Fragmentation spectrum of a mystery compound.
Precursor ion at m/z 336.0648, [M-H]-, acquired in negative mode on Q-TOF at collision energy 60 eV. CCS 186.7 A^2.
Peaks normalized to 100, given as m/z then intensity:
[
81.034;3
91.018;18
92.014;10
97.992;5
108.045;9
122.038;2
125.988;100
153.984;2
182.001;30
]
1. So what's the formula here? C16H16ClNO5
2. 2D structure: COC(=O)c1cc(CN(C)C(=O)c2ccc(O)c(Cl)c2)oc1C
